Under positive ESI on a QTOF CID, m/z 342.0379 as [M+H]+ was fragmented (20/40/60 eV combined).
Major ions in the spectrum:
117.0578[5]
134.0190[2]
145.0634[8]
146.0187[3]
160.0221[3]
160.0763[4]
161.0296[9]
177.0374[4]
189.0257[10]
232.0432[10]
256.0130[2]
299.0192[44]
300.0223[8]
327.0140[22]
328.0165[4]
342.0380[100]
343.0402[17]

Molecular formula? C16H11N3O2S2
Structure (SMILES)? O(C)c1ccc(-c2cc3nc(-c4nccs4)[nH]c(=O)c3s2)cc1
